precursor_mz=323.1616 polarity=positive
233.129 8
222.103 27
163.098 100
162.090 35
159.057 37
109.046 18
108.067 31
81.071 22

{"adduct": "[M+H]+", "neutral_mass": "322.1542", "candidate_formulas": "C17H18N6O (+0.4 ppm), C21H22O3 (-8.0 ppm), C12H24FN4O3P (-8.3 ppm); 38 CHNOPSFCl formulas within 10 ppm", "formula": "C17H18N6O", "precursor_ion": "C17H19N6O+", "fragments": "163.098 C8H11N4+, 159.057 C9H7N2O+, 108.067 C6H8N2+", "smiles": "n1c(C(=O)N2CCc3nnc(NC)cc3C2)cn2c(C)cccc12", "name": "N-methyl-6-{5-methylimidazo[1,2-a]pyridine-2-carbonyl}-5H,6H,7H,8H-pyrido[4,3-c]pyridazin-3-amine", "instrument": "Bruker timsTOF Pro 2", "collision_energy": "40 eV", "ccs": "147.6"}
